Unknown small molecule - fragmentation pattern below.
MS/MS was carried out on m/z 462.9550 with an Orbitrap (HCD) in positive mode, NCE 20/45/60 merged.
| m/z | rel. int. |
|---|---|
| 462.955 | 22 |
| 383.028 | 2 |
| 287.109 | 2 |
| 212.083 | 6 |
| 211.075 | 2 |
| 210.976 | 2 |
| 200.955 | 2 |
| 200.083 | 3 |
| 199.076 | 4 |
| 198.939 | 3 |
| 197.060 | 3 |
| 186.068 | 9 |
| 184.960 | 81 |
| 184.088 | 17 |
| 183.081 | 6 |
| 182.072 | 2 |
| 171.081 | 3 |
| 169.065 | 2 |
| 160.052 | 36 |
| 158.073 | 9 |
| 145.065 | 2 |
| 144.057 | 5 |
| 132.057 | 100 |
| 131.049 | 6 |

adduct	[M+H]+
formula	C20H16Br2O3
smiles	O=C1C(=Cc2ccc(O)c(Br)c2)CCCC1=Cc1ccc(O)c(Br)c1
name	Histone Acetyltransferase Inhibitor II
